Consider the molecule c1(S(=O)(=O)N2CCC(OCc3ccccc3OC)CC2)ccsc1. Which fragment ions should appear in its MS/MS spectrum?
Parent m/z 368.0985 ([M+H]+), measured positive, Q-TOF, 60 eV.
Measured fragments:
68.0494 10 C4H6N+
77.0382 8 C6H5+
82.0652 25 C5H8N+
84.0810 32 C5H10N+
91.0544 100 C7H7+
97.0108 11
100.0759 7 C5H10NO+
121.0652 9 C8H9O+
123.0443 5 C7H7O2+
171.0269 8
187.0222 10
205.9861 6
